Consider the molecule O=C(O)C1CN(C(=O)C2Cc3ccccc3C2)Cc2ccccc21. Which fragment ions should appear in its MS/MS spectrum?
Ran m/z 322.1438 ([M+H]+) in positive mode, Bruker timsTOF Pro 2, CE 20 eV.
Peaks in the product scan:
178.0869 <100> 322.1441 <53> 276.1391 <36> 117.0707 <34> 132.0815 <26> 145.0657 <5> 304.1344 <3>
